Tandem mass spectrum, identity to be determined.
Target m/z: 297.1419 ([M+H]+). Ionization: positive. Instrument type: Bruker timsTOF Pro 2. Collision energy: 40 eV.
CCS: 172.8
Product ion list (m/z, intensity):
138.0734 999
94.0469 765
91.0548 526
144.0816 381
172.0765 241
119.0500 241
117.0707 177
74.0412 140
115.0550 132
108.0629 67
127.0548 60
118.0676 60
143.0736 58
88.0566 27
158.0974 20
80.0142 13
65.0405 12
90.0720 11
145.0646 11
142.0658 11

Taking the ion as [M+H]+, the neutral mass is 297.1419 - 1.0073 = 296.1346 Da.
Within 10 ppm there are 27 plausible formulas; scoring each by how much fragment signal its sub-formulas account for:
C10H16N8O3 +0.3 ppm, 87%
C8H18F2N8S +1.0 ppm, 100%
C15H18F2N2O2 +3.3 ppm, 100%
C8H15F3N8O +8.5 ppm, 94%
Candidates C15H18F2N2O2 and C8H18F2N8S explain the spectrum equally; C15H18F2N2O2 is correct (+3.3 ppm, RDBE 7).
Working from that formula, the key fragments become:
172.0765 C8H11FNO2+, loss of C7H8FN
138.0734 C5H10F2NO+, loss of C10H9NO
118.0676 C5H9FNO+, loss of C10H10FNO
108.0629 C4H8F2N+, loss of C11H11NO2
94.0469 C3H6F2N+, loss of C12H13NO2
91.0548 C7H7+, loss of C8H12F2N2O2
74.0412 C3H5FN+, loss of C12H14FNO2
Product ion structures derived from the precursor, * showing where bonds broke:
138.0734 *CN(CCO)CC(F)F
91.0548 *c1ccc(C)cc1
ID: Cc1ccc(-c2cc(CN(CCO)CC(F)F)on2)cc1  FORMULA: C15H18F2N2O2
